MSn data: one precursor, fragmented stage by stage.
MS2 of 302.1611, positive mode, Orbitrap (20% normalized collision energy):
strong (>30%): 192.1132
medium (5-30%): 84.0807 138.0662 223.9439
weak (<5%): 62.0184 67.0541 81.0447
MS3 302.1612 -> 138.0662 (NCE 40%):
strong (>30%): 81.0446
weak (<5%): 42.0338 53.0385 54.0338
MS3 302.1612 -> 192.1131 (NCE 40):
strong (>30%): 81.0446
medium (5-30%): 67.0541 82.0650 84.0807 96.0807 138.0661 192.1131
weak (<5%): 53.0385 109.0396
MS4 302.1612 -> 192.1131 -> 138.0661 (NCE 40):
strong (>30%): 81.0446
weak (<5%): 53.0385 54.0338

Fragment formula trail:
C15H20N5O2+ -(C9H12N2O)-> C6H8N3O+
C15H20N5O2+ -(C5H6N2O)-> C10H14N3O+ -(C4H6)-> C6H8N3O+
ADDUCT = [M+H]+
FORMULA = C15H19N5O2
SMILES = Cc1ccc(OC2CCCN(C(=O)Cn3cccn3)C2)nn1
